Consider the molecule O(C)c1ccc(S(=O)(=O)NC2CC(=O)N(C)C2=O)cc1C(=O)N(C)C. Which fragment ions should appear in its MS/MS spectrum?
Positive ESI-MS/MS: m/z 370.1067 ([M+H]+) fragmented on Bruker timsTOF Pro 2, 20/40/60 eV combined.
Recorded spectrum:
118.0657:19 133.0289:39 134.0364:20 135.0684:23 146.0606:46 151.0393:15 163.0633:21 178.0869:58 194.0818:16 242.0489:100 325.0495:97 370.1075:81
